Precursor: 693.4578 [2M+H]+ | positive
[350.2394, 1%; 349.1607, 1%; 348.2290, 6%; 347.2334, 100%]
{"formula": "C20H30N2O3", "fragments": "347.2334 C20H31N2O3+", "instrument": "Bruker timsTOF Pro 2", "collision_energy": "20 eV", "ccs": "269.5"}
